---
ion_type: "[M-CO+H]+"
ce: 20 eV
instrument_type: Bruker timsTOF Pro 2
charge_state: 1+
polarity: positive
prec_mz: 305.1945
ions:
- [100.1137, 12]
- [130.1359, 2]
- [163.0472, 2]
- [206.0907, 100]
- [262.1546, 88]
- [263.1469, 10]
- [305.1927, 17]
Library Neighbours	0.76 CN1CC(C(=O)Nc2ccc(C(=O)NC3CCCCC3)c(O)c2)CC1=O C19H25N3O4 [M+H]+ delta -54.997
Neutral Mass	332.1824
Formula	C15H23F3N4O
Precursor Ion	C14H24F3N4+
Rdbe	5
Smiles	CC(C)CC1C(=O)NCCCN1Cc1ccn(CC(F)(F)F)n1
